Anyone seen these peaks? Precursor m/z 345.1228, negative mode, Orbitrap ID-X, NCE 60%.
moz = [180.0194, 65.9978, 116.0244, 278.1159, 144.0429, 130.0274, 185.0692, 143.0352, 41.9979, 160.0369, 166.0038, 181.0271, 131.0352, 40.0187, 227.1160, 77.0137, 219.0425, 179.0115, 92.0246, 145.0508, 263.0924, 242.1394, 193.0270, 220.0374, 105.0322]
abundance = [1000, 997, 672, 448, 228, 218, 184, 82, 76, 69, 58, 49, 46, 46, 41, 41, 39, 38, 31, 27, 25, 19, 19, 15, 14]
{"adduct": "[M-H]-", "formula": "C16H19ClN6O", "smiles": "CC1CCN(C(=O)CC#N)CC1N(C)c1nc(Cl)nc2[nH]ccc12"}
